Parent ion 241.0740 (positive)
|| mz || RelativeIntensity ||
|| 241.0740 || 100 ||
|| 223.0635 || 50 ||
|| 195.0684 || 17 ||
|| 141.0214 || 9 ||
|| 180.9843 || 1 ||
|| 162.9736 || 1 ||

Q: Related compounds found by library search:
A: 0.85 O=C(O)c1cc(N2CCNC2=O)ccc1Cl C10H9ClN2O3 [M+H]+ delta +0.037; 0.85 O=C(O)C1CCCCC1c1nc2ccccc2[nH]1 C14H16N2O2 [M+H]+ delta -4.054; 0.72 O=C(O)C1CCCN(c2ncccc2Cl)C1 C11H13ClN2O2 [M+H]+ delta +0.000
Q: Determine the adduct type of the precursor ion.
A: [M+H]+
Q: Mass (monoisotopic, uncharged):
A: 240.0666
Q: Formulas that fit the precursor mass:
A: C11H13ClN2O2 (+0.7 ppm), C10H13N2O3P (+1.4 ppm), C7H14FN2O4P (-3.3 ppm), C9H9FN4O3 (+3.6 ppm), C8H14ClFN2O3 (-4.1 ppm); 9 CHNOPSFCl formulas within 5 ppm
Q: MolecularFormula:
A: C11H13ClN2O2
Q: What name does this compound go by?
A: 1-(5-chloropyridin-2-yl)piperidine-4-carboxylic acid
Q: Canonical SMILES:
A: O=C(O)C1CCN(c2ccc(Cl)cn2)CC1
Q: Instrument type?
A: Orbitrap ID-X
Q: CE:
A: NCE 20%
